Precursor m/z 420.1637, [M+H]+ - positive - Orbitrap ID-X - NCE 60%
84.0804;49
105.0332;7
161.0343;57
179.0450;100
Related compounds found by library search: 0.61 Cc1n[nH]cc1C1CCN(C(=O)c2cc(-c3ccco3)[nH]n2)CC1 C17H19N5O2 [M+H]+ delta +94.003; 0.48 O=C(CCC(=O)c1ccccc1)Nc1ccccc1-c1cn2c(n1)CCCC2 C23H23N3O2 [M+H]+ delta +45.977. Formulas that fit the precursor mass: C20H20F3N5O2 (-1.2 ppm), C17H21N7O6 (+2.6 ppm), C14H26Cl2F3N7 (-3.5 ppm); 73 CHNOPSFCl formulas within 5 ppm. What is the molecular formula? C20H20F3N5O2. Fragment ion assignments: 161.0343 C8H5N2O2+; 84.0804 C5H10N+. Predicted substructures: amide, pyridine, piperidine, furan, pyrazole, trifluoromethyl. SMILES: CN(c1ncccc1C(F)(F)F)C1CCCN(C(=O)c2cc(-c3ccco3)[nH]n2)C1.
